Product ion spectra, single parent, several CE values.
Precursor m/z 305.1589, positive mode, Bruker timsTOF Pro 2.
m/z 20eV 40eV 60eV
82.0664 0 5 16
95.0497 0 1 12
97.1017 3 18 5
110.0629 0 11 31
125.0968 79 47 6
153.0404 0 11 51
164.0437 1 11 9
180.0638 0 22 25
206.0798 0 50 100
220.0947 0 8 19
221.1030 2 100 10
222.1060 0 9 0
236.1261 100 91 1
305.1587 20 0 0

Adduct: [M+H]+
Formula: C13H19F3N4O
Smiles: CC1(C)C(C(=O)NCC(n2cncn2)C(F)(F)F)C1(C)C
